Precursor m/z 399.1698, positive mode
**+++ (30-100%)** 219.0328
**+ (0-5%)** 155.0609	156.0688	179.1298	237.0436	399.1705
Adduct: [M+H]+
Formula: C20H23ClN6O
Fragments: 219.0328 C11H8ClN2O+
Smiles: Clc1ccccc1-n1nc(C(=O)N2CCC(c3n[nH]c(CC)n3)CC2)cc1C
Instrument: Bruker timsTOF Pro 2
Collision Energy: 40 eV
Ccs: 188.9
